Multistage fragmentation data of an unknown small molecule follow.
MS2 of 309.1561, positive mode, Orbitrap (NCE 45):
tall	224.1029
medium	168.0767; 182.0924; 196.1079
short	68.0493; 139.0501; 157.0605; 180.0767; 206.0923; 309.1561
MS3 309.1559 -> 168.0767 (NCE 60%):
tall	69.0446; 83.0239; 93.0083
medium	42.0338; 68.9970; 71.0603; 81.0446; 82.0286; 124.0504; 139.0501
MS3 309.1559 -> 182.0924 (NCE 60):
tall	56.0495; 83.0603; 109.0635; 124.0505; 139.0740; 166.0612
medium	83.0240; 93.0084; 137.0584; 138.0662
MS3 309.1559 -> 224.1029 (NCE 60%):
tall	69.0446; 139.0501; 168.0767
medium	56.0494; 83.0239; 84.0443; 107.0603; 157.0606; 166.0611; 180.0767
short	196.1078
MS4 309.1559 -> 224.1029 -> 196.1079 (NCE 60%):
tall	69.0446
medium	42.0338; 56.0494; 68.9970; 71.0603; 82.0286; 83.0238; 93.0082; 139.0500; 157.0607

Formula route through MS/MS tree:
C14H21N4O4+ -(C7H11NO2)-> C7H10N3O2+
C14H21N4O4+ -(C6H9NO2)-> C8H12N3O2+
C14H21N4O4+ -(C4H7NO)-> C10H14N3O3+ -(CO)-> C9H14N3O2+
How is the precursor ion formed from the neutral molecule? [M+H]+
What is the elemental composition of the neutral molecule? C14H20N4O4
State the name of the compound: N-cyclopropyl-4-(4,6-dimethoxypyrimidin-2-yl)morpholine-2-carboxamide
What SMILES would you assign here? COc1cc(OC)nc(N2CCOC(C(=O)NC3CC3)C2)n1
